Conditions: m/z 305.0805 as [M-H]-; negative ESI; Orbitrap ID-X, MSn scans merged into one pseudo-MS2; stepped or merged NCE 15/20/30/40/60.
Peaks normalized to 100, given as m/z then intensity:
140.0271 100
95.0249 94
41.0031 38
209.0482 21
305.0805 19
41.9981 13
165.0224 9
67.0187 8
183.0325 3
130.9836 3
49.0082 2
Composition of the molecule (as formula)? C14H15ClN4O2. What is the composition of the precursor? C14H14ClN4O2-. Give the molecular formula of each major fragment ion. 140.0271 C7H7ClN-; 95.0249 C4H3N2O-; 41.0031 C2HO-. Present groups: urea, benzene ring, aryl chloride. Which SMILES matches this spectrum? c1ccnn(CCNC(=O)Nc2cccc(Cl)c2C)c1=O.
